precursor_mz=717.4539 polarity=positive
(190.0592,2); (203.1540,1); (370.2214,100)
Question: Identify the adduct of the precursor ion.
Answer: [2M+Na]+
Question: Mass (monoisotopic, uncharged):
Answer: 347.2321
Question: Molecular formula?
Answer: C18H29N5O2
Question: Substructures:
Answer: tertiary amine, urea, piperazine
Question: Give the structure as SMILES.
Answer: Cc1noc(CCCNC(=O)N2CCN(C3CC4CCC3C4)CC2)n1
Question: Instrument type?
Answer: Bruker timsTOF Pro 2
Question: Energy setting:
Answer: 40 eV
Question: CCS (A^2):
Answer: 276.6
